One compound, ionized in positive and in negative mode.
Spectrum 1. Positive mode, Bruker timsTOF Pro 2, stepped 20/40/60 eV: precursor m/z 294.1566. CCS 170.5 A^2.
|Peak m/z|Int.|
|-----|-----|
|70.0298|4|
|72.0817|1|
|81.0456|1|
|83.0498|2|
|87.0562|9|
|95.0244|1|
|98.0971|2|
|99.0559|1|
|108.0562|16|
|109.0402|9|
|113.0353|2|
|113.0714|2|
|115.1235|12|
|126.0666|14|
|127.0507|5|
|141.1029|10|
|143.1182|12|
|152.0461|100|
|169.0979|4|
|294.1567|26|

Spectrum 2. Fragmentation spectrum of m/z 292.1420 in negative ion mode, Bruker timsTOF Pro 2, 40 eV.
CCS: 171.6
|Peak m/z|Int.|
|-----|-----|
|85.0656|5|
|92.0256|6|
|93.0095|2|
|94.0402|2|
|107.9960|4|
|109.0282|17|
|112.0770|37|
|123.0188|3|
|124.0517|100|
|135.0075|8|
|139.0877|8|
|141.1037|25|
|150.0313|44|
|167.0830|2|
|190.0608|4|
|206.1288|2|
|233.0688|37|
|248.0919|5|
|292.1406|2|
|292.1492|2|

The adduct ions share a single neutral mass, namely 293.1493 from 294.1566 as [M+H]+; 293.1493 from 292.1420 as [M-H]-.
What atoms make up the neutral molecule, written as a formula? C13H19N5O3. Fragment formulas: from the [M-H]- precursor, 233.0688 C10H9N4O3-, 150.0313 C6H4N3O2-, 141.1037 C7H13N2O-, 124.0517 C5H6N3O-, 112.0770 C6H10NO-. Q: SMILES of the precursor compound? COc1nccc(NC(=O)N2CCNC(=O)C2C(C)C)n1. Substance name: N-(2-methoxypyrimidin-4-yl)-3-oxo-2-(propan-2-yl)piperazine-1-carboxamide.
